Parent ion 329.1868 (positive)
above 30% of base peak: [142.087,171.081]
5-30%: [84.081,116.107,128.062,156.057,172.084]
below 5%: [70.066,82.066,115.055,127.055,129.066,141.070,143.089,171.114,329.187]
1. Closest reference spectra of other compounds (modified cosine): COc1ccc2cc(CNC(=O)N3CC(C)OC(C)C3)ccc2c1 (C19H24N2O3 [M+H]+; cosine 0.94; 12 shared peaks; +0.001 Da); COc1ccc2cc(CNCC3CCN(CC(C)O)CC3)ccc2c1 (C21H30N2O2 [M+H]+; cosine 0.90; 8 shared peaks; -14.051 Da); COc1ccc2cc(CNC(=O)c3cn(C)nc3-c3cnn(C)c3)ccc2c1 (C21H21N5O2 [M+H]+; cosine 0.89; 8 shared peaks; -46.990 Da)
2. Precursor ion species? [M+H]+
3. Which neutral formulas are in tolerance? C13H30Cl2N4O (-0.4 ppm), C19H24N2O3 (+2.5 ppm), C10H29N6O2PS (-4.6 ppm), C15H30ClFO4 (-6.5 ppm); 39 CHNOPSFCl formulas within 10 ppm
4. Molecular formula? C19H24N2O3
5. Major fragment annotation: 171.114 C8H15N2O2+; 171.081 C12H11O+; 156.057 C11H8O+; 142.087 C7H12NO2+; 128.062 C10H8+; 116.107 C6H14NO+; 84.081 C5H10N+
6. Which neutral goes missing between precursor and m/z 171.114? C11H10O
7. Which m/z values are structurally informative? 84.081 = tetrahydropyridinium (piperidine type)
8. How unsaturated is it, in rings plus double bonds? 9
9. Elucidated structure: COc1ccc2cc(CNC(=O)N3CCCC(OC)C3)ccc2c1
10. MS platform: Bruker timsTOF Pro 2
11. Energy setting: 20/40/60 eV combined
12. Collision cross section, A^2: 262.6
